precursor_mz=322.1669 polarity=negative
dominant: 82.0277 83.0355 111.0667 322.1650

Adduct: [M-H]-
Formula: C18H21N5O
Smiles: CCOc1ccc(CNc2ccc(CNc3ncn[nH]3)cc2)cc1
Instrument: Orbitrap ID-X
Collision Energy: NCE 20
